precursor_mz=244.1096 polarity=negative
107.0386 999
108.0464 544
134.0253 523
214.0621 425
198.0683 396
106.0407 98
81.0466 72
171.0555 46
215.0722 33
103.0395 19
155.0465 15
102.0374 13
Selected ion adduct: [M-H]-
Neutral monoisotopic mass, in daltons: 245.1164
Which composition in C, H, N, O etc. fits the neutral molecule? C13H15N3O2
Canonical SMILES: CCOc1ccccc1NC(=O)c1cc(C)n[nH]1
Instrument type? Bruker timsTOF Pro 2
CE: 40 eV
CCS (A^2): 158.2
